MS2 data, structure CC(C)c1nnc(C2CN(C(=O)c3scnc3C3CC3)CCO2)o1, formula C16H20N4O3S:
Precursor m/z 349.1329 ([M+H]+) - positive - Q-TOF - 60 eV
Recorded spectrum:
68.9793 20
80.0495 111
97.0110 999
99.0070 53
124.0220 293
134.0059 26
152.0166 76
Ion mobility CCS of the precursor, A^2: 181.9
